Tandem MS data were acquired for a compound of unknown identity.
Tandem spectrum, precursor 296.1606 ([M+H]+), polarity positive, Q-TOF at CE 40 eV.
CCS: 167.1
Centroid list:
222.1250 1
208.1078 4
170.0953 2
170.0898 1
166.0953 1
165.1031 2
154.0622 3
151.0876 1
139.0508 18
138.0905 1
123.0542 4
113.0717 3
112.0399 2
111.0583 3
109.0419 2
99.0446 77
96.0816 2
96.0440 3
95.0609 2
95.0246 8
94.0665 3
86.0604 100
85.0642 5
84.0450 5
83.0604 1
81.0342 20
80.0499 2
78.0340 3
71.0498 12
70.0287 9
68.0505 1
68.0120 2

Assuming [M+H]+, subtracting the adduct gives 296.1606 - 1.0073 = 295.1533 Da for the neutral.
Of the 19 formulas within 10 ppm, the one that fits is C14H21N3O4 (+0.4 ppm, RDBE 6).
Annotated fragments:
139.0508 C6H7N2O2+, loss of C8H15NO2
99.0446 C5H7O2+, loss of C9H15N3O2
95.0246 C4H3N2O+, loss of C10H19NO3
86.0604 C4H8NO+, loss of C10H14N2O3
81.0342 C5H5O+, loss of C9H17N3O3
71.0498 C4H7O+, loss of C10H15N3O3
70.0287 C3H4NO+, loss of C11H18N2O3
Which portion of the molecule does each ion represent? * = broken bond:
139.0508 *COCC(*)c1noc(C)n1
99.0446 *OC1CC(C(*)=O)C1
95.0246 *C(*)c1noc(C)n1
86.0604 *C1COCCN1*
Solution: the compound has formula C14H21N3O4 and SMILES CCOC1CC(C(=O)N2CCOCC2c2noc(C)n2)C1.
